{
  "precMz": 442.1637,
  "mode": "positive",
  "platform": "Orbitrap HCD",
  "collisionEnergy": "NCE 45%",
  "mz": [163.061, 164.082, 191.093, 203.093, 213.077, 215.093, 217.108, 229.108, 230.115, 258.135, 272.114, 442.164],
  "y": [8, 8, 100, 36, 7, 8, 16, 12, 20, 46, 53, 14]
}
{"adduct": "[M+H]+", "neutral_mass": "441.1568", "precursor_ion": "C22H25ClN5O3+", "fragments": "272.114 C13H14N5O2+, 258.135 C13H16N5O+, 217.108 C11H13N4O+, 203.093 C10H11N4O+, 191.093 C9H11N4O+", "formula": "C22H24ClN5O3", "rdbe": "13", "groups": "amide; benzene ring; pyridine; piperazine; aryl chloride", "name": "2-{4-[2-(4-CHLORO-2-METHYLPHENOXY)ACETYL]PIPERAZIN-1-YL}-4-ETHYL-3H,4H-PYRIDO[3,4-B]PYRAZIN-3-ONE", "smiles": "Cc1cc(Cl)ccc1OCC(=O)N1CCN(c2nc3ccncc3n(CC)c2=O)CC1"}
